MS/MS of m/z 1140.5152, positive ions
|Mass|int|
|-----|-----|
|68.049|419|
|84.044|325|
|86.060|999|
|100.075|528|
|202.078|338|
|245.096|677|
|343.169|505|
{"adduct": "[M+H]+", "formula": "C58H73N7O17", "fragments": "343.169 C24H23O2+", "class": "Carboxylic acids and derivatives / Amino acids, peptides, and analogues", "smiles": "Oc1ccc(C(O)C(O)C2NC(=O)C3CC(O)CN3C(=O)C(C(C)O)NC(=O)C(NC(=O)c3ccc(-c4ccc(-c5ccc(OCCCCC)cc5)cc4)cc3)CC(O)C(O)NC(=O)C3C(O)C(C)CN3C(=O)C(C(C)O)NC2=O)cc1", "name": "Anidulafungin", "instrument": "Orbitrap ID-X", "collision_energy": "NCE 15/20/60 merged"}
